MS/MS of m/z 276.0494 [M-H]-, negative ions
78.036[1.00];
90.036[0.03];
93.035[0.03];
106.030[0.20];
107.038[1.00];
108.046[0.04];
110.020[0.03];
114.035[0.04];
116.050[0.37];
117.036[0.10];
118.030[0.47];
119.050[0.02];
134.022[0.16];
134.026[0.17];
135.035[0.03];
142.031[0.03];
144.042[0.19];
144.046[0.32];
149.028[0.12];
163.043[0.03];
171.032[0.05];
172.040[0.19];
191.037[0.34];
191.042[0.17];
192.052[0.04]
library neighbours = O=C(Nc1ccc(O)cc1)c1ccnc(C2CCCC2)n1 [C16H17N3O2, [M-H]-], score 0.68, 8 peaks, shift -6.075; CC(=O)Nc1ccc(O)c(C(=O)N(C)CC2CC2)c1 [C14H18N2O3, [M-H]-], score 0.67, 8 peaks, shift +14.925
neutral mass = 277.0562
formula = C11H10F3NO4
groups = carboxylic acid; amide; phenol; benzene ring; trifluoromethyl
smiles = CC(C(=O)Nc1ccc(O)c(C(=O)O)c1)C(F)(F)F
instrument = Bruker timsTOF Pro 2
collision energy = 60 eV
ccs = 153.6
